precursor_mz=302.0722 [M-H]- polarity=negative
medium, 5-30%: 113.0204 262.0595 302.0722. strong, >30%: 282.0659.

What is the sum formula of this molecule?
C13H10F5N3
Top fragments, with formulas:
282.0659 C13H8F4N3-; 262.0595 C13H7F3N3-; 113.0204 C6H3F2-
Does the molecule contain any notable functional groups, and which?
benzene ring, pyrimidine, trifluoromethyl, aryl fluoride
Give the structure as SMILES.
Cc1nc(NCc2c(F)cccc2F)cc(C(F)(F)F)n1
Instrument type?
Orbitrap ID-X
Which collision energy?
NCE 20%
